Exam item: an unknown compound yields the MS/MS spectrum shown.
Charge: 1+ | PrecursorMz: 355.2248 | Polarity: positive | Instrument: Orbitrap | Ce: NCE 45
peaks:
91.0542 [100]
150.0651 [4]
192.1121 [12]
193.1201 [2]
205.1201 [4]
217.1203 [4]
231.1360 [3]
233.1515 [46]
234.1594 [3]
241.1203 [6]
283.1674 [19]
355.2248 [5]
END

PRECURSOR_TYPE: [M+H]+. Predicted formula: C19H26N6O. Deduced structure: c1(CNc2nc(NC(CC)CO)nc3c2ncn3CCC)ccccc1. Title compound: Ca2+ channel agonist 1.
